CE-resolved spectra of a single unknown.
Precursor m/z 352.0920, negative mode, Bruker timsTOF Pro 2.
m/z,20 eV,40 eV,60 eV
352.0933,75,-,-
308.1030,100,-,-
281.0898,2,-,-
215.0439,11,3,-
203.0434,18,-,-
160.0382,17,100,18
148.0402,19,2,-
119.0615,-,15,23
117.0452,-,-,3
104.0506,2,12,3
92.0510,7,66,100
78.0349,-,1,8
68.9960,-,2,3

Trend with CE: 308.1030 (C15H13F3N3O-) dominant early, 92.0510 (C6H6N-) dominant late.
Precursor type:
[M-H]-
Main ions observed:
308.1030 C15H13F3N3O-, 215.0439 C9H6F3N2O-, 203.0434 C8H6F3N2O-, 160.0382 C7H5F3N-, 148.0402 C8H6NO2-, 119.0615 C7H7N2-, 104.0506 C7H6N-, 92.0510 C6H6N-
Which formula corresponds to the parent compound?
C16H14F3N3O3
Resolved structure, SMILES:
Cc1nc(C(F)(F)F)ccc1C(=O)NC(Cc1ccncc1)C(=O)O
Compound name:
2-{[2-methyl-6-(trifluoromethyl)pyridin-3-yl]formamido}-3-(pyridin-4-yl)propanoic acid
